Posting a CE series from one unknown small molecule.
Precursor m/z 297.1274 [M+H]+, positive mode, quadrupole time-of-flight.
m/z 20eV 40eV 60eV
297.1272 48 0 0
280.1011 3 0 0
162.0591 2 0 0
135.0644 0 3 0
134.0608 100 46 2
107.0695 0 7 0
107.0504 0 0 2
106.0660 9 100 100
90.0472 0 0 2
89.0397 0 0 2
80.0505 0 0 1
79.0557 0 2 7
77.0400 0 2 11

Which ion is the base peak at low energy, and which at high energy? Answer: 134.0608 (C8H8NO+) and 106.0660 (C7H8N+), respectively.
Formula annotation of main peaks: 134.0608 C8H8NO+, 106.0660 C7H8N+, 77.0400 C6H5+
Empirical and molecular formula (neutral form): C14H20N2O3S
Structure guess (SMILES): CC1CCS(=O)(=O)CCN1Cc1ccc(C(N)=O)cc1
